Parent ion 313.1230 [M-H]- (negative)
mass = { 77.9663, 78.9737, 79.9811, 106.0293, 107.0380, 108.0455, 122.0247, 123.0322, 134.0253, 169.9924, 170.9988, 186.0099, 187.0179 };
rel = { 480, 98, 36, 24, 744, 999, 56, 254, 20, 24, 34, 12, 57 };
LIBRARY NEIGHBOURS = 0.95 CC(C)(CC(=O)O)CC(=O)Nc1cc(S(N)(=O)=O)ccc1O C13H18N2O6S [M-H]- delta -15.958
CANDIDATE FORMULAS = C14H22N2O4S (+0.8 ppm), C7H17ClF2N10 (+2.7 ppm), C16H20F2O4 (-8.6 ppm); 48 CHNOPSFCl formulas within 10 ppm
FORMULA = C14H22N2O4S
FRAGMENTS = 187.0179 C6H7N2O3S-, 108.0455 C6H6NO-, 107.0380 C6H5NO-, 78.9737 HNO2S-, 77.9663 NO2S-
GROUPS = amide, phenol, sulfonamide, benzene ring
SMILES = CCCC(CCC)C(=O)Nc1cc(S(N)(=O)=O)ccc1O
NAME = N-(2-hydroxy-5-sulfamoylphenyl)-2-propylpentanamide
INSTRUMENT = Bruker timsTOF Pro 2
COLLISION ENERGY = 60 eV
CCS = 181.1
